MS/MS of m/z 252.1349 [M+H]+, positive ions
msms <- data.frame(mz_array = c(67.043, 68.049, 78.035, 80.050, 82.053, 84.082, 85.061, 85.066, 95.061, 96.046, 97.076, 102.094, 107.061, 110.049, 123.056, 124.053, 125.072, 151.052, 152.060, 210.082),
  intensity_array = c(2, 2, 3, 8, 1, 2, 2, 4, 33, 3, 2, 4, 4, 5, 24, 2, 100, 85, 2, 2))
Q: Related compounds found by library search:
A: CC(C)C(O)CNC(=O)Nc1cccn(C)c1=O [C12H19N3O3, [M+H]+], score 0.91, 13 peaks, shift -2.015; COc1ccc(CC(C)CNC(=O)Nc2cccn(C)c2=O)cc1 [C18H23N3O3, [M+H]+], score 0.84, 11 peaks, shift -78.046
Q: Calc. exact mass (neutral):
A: 251.1270
Q: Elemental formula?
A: C12H17N3O3
Q: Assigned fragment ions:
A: 151.052 C7H7N2O2+; 125.072 C6H9N2O+; 95.061 C5H7N2+
Q: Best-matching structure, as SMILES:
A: Cn1cccc(NC(=O)NCC2CCCO2)c1=O
Q: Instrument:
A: Bruker timsTOF Pro 2
Q: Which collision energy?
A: 40 eV
Q: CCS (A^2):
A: 152.8
